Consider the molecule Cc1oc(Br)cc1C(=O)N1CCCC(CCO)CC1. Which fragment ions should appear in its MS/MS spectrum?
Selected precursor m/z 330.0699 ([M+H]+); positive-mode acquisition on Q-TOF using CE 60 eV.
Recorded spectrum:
# m/z Intensität Zuordnung
81.0719 2 C6H9+
91.0559 3 C7H7+
109.0279 2 C6H5O2+
110.0968 3 C7H12N+
116.9338 45 C3H2Br+
130.9495 11 C4H4Br+
158.9448 15 C5H4BrO+
186.9395 100 C6H4BrO2+
Ion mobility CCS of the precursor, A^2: 166.8
